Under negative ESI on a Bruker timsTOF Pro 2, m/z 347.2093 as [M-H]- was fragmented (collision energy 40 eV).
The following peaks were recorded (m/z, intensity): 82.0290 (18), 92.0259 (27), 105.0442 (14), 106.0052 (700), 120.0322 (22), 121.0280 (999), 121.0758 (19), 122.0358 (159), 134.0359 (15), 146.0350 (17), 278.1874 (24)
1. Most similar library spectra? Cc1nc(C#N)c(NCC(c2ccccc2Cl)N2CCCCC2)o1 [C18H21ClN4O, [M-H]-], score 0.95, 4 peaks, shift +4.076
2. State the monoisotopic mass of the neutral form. 348.2161
3. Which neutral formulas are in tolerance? C18H28N4O3 (+1.3 ppm), C13H29ClN8O (+3.7 ppm), C12H29N8O2P (+4.2 ppm), C17H32O7 (+5.1 ppm); 21 CHNOPSFCl formulas within 10 ppm
4. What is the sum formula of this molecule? C18H28N4O3
5. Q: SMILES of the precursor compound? O(CC)CC(NC(=O)C1CCN(c2oc(C)nc2C#N)CC1)C(C)C
